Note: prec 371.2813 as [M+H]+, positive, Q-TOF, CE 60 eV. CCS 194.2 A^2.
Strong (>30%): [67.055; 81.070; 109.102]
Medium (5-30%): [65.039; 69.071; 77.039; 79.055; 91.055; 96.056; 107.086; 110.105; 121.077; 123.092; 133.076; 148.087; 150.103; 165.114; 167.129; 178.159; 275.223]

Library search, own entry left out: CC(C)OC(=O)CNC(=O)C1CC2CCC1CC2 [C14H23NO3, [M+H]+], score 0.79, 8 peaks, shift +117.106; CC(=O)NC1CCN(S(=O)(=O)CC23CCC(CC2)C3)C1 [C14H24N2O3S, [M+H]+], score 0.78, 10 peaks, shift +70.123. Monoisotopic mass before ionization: 370.2733. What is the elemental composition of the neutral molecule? C22H34N4O. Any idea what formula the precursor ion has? C22H35N4O+. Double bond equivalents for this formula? 8. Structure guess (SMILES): O=C(Nc1c[nH]nc1C1CCCN(CC23CCC(CC2)C3)C1)C1CCCC1.
